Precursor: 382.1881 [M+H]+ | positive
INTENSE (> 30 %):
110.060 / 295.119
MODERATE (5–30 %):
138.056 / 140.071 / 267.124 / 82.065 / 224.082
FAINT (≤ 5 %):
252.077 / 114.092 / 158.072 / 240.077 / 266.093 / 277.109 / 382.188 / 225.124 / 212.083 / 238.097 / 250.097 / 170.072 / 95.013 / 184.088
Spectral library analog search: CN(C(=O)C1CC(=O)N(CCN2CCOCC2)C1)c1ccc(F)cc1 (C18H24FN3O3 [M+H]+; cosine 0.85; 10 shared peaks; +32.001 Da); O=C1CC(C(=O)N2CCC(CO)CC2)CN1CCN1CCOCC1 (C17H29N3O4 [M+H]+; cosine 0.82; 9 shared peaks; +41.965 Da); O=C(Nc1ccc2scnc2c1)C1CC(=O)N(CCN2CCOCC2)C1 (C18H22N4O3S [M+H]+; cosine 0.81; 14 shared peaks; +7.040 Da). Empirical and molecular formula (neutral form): C20H23N5O3. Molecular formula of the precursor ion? C20H24N5O3+. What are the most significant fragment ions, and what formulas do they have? 295.119 C16H15N4O2+; 267.124 C15H15N4O+; 140.071 C7H10NO2+; 138.056 C7H8NO2+; 110.060 C6H8NO+. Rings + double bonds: 12. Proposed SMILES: O=C1CC(c2nc(-c3cccc4[nH]ccc34)no2)CN1CCN1CCOCC1. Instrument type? Bruker timsTOF Pro 2. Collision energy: 40 eV. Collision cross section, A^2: 184.3.
